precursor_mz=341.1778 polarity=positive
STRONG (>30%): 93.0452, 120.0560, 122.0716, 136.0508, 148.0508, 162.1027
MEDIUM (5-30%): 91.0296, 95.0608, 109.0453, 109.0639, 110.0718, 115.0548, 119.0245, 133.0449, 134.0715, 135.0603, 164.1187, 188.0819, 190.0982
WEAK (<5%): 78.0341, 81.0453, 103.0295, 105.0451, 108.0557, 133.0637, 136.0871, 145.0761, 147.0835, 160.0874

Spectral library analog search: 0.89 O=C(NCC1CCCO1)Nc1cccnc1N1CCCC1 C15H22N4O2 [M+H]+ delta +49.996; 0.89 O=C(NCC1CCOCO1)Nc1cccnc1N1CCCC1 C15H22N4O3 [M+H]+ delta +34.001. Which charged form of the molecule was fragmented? [M+H]+. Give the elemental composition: C19H21FN4O. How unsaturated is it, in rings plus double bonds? 11. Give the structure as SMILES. O=C(Nc1cccnc1N1CCCC1)NC1CC1c1cccc(F)c1. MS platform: Bruker timsTOF Pro 2. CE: 60 eV. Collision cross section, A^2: 182.0.
